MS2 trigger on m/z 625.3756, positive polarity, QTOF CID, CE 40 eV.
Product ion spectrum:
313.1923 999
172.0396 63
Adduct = [2M+H]+
Formula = C19H24N2O2
Smiles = O=C(NCCCC1CCCCC1)c1cc2ccccc2c(=O)[nH]1
Name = N-(3-cyclohexylpropyl)-1-oxo-1,2-dihydroisoquinoline-3-carboxamide
